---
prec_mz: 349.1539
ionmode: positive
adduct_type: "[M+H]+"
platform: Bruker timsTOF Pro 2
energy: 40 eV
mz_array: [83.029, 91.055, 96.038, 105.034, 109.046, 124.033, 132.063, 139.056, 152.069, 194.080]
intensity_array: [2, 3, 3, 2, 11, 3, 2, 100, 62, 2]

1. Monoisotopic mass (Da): 348.1461
2. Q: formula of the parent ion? C16H21F4N2O2+
3. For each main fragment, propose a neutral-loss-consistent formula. 152.069 C6H9F3N+; 139.056 C8H8FO+
4. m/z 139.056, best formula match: C8H8FO+
5. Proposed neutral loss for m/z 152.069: C10H12FNO2
6. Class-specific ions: 91.055 = benzyl/tropylium
7. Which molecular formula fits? C16H20F4N2O2
8. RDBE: 6
9. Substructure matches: amide, methoxy, secondary amine, benzene ring, piperidine, trifluoromethyl, aryl fluoride
10. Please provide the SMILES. COc1cccc(CNC2CCC(C(F)(F)F)N(C(C)=O)C2)c1F
11. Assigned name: 1-(5-{[(2-fluoro-3-methoxyphenyl)methyl]amino}-2-(trifluoromethyl)piperidin-1-yl)ethan-1-one
